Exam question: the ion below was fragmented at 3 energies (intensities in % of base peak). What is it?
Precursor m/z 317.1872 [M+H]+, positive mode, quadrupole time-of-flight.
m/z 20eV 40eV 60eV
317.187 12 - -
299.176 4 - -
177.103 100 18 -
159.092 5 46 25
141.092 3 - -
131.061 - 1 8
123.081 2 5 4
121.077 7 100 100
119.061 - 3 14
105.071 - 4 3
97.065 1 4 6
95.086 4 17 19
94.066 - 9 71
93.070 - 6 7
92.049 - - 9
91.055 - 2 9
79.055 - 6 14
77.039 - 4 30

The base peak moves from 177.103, C10H13N2O+, at the lowest energy to 121.077, C7H9N2+, at the highest.
Question: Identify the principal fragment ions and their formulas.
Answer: 177.103 C10H13N2O+; 159.092 C10H11N2+; 121.077 C7H9N2+; 119.061 C7H7N2+; 95.086 C7H11+; 94.066 C6H8N+; 79.055 C6H7+; 77.039 C6H5+
Question: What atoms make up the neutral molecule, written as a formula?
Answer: C18H24N2O3
Question: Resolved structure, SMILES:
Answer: C(CC(=O)N1CC(C)C(=O)Nc2ccccc21)C1CCOCC1
